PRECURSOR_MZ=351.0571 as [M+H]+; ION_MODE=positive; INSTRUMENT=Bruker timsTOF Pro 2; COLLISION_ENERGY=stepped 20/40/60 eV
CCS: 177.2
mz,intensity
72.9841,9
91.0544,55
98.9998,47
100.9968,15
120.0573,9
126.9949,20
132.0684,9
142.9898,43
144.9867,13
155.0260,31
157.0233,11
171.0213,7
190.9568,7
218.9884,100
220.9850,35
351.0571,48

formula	C16H15ClN2O3S
smiles	c1c(S(=O)(=O)n2c(C)nc3ccccc32)ccc(Cl)c1OCC
